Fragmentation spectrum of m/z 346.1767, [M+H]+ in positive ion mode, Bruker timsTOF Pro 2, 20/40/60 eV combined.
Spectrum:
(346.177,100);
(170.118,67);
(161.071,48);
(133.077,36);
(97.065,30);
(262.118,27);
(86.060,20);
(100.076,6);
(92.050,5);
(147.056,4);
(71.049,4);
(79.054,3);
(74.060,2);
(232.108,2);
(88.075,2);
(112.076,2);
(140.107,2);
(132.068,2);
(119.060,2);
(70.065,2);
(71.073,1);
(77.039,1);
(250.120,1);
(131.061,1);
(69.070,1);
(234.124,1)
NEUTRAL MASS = 345.1689
PRECURSOR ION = C18H24N3O4+
FORMULA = C18H23N3O4
SMILES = O=C1CN(C(=O)CN2CCOC3(CCCOC3)C2)c2ccccc2N1
